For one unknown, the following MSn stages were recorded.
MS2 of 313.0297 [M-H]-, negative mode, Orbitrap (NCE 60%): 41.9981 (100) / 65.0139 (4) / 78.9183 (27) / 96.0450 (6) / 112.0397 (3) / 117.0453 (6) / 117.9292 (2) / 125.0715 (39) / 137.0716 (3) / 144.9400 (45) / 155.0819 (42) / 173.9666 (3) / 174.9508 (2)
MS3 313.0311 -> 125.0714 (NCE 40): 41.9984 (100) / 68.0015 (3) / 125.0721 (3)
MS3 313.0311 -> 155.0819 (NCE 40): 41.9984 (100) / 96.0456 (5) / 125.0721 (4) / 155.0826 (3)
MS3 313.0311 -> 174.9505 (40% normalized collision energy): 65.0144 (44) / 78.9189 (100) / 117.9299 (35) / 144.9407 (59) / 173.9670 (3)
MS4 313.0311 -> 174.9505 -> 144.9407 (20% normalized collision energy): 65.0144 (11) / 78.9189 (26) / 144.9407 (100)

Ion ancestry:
C11H14BrN4O2- -(C5H5BrN2O)-> C6H9N2O-
C11H14BrN4O2- -(C4H3BrN2)-> C7H11N2O2-
FORMULA	C11H15BrN4O2
SMILES	O=C(NCc1[nH]ncc1Br)C12CNCC1COC2
NAME	rac-(3aR,6aR)-N-[(4-bromo-1H-pyrazol-5-yl)methyl]-hexahydro-1H-furo[3,4-c]pyrrole-3a-carboxamide
